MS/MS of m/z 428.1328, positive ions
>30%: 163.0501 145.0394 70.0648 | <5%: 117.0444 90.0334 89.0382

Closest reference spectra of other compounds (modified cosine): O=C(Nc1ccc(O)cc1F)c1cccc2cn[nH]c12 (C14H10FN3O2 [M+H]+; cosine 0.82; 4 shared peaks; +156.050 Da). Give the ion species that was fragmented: [M+H]+. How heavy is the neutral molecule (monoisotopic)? 427.1256. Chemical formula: C21H16F3N5O2. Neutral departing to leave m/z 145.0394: C13H12F3N3O. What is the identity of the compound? 3-(2-{3-[3-(TRIFLUOROMETHYL)PHENYL]-1,2,4-OXADIAZOL-5-YL}PYRROLIDINE-1-CARBONYL)-1H-INDAZOLE. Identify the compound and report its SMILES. O=C(c1n[nH]c2ccccc12)N1CCCC1c1nc(-c2cccc(C(F)(F)F)c2)no1. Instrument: Orbitrap ID-X. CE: NCE 60.
